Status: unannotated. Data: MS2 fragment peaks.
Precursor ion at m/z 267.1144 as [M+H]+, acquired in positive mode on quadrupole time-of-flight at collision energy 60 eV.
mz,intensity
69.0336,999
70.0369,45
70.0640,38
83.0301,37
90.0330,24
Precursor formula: C13H16FN2O3+
Molecular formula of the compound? C13H15FN2O3
Which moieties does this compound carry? amide; lactam; phenol; benzene ring; aryl fluoride
Enter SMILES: C1C(C)CC(=O)NC1C(=O)Nc1cccc(F)c1O
